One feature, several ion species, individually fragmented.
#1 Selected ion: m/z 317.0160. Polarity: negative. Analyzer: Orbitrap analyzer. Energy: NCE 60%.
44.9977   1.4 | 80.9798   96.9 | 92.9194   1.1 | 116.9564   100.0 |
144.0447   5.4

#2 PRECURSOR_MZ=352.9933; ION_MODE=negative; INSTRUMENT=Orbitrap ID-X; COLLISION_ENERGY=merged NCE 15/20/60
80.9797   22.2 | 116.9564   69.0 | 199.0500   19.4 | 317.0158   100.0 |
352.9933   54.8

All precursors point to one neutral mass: 318.0233 from 317.0160 as [M-H]-; 318.0239 from 352.9933 as [M+Cl]-.
formula	C15H11ClN2O2S
fragments	from the [M+Cl]- precursor, 317.0158 C15H10ClN2O2S-
smiles	O=C(NCc1cncc(-c2ccoc2)c1)c1ccc(Cl)s1
